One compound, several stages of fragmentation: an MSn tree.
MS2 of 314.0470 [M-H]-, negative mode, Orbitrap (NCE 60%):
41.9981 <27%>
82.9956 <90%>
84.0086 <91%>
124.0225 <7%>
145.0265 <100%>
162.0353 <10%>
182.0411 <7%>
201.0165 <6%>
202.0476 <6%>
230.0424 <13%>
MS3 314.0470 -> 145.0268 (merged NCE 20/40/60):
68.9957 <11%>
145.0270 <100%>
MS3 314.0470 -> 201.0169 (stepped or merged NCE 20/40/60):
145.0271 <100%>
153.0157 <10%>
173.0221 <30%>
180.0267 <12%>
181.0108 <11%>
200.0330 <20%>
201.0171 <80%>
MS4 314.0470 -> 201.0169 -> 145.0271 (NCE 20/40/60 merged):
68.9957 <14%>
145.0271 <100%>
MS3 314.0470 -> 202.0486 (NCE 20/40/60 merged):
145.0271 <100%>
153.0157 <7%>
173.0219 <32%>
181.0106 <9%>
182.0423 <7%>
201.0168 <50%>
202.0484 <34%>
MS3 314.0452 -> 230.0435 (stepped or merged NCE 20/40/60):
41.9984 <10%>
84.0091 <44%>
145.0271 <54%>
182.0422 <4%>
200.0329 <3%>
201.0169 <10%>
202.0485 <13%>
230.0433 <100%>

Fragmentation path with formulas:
C14H11F3NO2S- -(C7H7NO2S)-> C7H4F3-
C14H11F3NO2S- -(C5H4OS)-> C9H7F3NO-
C14H11F3NO2S- -(C4H4S)-> C10H7F3NO2-
What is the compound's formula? C14H12F3NO2S
Deduced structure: O=C(NCC(O)c1cccs1)c1cccc(C(F)(F)F)c1
